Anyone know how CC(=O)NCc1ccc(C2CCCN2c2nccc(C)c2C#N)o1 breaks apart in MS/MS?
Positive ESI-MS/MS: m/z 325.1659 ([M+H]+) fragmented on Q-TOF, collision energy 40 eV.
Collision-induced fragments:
>30%	186.1036 [C11H12N3+]	133.0658 [C9H9O+]	105.0706 [C8H9+]
5-30%	146.0722 [C8H8N3+]	169.0768 [C11H9N2+]	79.0546 [C6H7+]	117.0458 [C7H5N2+]	103.0551 [C8H7+]
